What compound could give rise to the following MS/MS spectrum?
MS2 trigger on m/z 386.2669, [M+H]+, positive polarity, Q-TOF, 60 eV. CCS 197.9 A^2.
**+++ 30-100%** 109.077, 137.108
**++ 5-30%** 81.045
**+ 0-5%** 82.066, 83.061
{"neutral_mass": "385.2590", "precursor_ion": "C20H32N7O+", "fragments": "137.108 C8H13N2+, 109.077 C6H9N2+, 81.045 C4H5N2+", "formula": "C20H31N7O", "rdbe": "9", "groups": "amide, secondary amine, aniline nitrogen, pyrrolidine, pyrazole, pyrimidine", "name": "4-[(3R)-3-{[(1,5-diethyl-1H-pyrazol-4-yl)methyl]amino}pyrrolidin-1-yl]-N,5,6-trimethylpyrimidine-2-carboxamide", "smiles": "CCc1c(CNC2CCN(c3nc(C(=O)NC)nc(C)c3C)C2)cnn1CC"}
